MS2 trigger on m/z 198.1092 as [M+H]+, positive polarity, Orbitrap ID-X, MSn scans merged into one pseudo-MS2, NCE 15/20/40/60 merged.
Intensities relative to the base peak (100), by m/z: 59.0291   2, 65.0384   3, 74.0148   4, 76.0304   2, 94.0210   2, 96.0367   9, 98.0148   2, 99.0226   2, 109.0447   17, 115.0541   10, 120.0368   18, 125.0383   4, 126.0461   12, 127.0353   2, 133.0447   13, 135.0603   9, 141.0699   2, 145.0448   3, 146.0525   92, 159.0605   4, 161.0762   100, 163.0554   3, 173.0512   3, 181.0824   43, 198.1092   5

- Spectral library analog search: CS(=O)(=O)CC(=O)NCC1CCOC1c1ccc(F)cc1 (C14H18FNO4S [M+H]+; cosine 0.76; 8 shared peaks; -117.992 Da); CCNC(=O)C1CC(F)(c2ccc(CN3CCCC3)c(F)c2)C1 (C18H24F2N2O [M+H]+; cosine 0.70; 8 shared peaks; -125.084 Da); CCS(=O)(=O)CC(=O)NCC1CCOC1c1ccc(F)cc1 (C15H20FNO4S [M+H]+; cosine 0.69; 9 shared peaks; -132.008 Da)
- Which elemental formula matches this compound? C11H13F2N
- Major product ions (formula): 181.0824 C11H11F2+, 161.0762 C11H10F+, 146.0525 C10H7F+, 126.0461 C10H6+, 109.0447 C7H6F+
- Structure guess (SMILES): NCC(=CF)CCc1ccc(F)cc1
- Compound: Mofegiline
